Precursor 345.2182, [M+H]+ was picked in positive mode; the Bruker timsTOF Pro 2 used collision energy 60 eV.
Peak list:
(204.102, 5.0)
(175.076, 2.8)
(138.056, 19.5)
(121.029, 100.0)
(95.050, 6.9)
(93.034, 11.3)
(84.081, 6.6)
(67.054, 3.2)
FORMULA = C20H28N2O3
SMILES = O=C(NC1CCCC1N1CCC(O)C1)c1ccc(OC2CCC2)cc1
